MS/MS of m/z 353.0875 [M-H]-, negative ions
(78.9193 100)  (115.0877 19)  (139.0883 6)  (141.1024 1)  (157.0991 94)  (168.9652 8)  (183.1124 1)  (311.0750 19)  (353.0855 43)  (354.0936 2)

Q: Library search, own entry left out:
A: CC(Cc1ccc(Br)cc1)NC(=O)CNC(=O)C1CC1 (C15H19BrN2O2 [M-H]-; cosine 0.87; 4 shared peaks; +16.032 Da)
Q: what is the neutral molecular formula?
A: C16H23BrN2O2
Q: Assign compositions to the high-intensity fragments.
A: 157.0991 C7H13N2O2-; 115.0877 C5H11N2O-; 78.9193 Br-
Q: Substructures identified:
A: amide; benzene ring; aryl bromide
Q: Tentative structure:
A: CC(=O)NC(C(=O)NC(C)Cc1ccc(Br)cc1)C(C)C
Q: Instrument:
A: Bruker timsTOF Pro 2
Q: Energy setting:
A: 20/40/60 eV combined
Q: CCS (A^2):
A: 180.0
